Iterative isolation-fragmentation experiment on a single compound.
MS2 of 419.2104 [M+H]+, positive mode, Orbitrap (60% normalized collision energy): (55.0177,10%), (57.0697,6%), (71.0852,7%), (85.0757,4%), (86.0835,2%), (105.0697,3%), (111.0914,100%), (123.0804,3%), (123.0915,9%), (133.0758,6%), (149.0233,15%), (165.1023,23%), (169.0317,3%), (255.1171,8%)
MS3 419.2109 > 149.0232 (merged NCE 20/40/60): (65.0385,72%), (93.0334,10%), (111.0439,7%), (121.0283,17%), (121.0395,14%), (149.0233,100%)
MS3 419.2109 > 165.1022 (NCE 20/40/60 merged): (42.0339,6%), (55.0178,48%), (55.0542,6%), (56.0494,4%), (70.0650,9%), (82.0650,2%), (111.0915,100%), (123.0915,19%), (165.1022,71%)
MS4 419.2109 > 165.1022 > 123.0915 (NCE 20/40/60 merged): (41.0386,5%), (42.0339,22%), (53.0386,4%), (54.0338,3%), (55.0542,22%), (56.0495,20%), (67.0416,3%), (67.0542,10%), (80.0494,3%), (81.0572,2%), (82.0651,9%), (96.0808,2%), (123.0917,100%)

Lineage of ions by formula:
C21H31N4O3S+ -(C12H18N2O2S)-> C9H13N2O+ -(C2H2O)-> C7H11N2+
formula	C21H30N4O3S
smiles	c1(C)ccc(S(=O)(=O)N2CCN(C(=O)CCn3nc(C)c(C)c3C)CC2)cc1C
